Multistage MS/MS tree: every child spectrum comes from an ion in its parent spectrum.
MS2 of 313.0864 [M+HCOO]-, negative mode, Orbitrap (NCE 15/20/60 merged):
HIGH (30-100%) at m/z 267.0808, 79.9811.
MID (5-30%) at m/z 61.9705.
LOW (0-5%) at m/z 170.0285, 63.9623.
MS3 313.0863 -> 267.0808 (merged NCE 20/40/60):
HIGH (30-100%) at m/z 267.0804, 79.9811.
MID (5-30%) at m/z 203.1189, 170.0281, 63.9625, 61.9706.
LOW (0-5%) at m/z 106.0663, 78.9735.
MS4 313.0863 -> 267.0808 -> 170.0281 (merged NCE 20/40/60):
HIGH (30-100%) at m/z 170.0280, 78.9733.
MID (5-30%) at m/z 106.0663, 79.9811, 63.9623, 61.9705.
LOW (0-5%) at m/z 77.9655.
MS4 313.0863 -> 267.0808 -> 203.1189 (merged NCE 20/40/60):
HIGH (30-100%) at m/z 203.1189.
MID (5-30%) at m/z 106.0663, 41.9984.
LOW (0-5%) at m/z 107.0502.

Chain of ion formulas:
C13H17N2O5S- -(CH2O2)-> C12H15N2O3S- -(C5H7NO)-> C7H8NO2S-
Molecular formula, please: C12H16N2O3S
2D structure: c1cc(S(N)(=O)=O)c(C(=O)NCC2CC2)cc1C
